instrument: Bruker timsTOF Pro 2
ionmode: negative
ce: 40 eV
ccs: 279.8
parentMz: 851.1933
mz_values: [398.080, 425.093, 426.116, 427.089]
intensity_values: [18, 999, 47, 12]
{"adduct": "[2M-H]-", "formula": "C20H18N4O5S"}
